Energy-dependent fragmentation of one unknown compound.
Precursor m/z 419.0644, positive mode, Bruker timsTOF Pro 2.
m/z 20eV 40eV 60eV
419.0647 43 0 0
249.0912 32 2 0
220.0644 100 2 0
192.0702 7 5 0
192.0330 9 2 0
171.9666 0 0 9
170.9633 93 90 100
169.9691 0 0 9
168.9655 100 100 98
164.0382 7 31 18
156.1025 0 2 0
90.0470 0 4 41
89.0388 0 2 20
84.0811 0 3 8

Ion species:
[M+H]+
So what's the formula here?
C16H23BrN2O4S
Compound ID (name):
ethyl 1-{[(2-bromophenyl)methyl](methyl)sulfamoyl}piperidine-3-carboxylate
Please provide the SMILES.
CCOC(=O)C1CCCN(S(=O)(=O)N(C)Cc2ccccc2Br)C1
